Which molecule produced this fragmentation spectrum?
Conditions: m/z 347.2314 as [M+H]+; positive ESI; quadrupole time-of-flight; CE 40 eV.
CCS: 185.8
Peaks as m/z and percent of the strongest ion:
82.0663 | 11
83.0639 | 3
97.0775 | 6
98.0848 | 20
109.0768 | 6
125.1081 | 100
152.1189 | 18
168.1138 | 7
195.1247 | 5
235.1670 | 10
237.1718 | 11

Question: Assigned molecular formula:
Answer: C16H26N8O
Question: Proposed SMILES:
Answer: CC(C)c1noc(C(C)N2CCN(Cc3nnnn3C3CC3)CC2)n1
Question: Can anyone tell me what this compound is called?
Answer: 1-[(1-cyclopropyl-1H-1,2,3,4-tetrazol-5-yl)methyl]-4-{1-[3-(propan-2-yl)-1,2,4-oxadiazol-5-yl]ethyl}piperazine
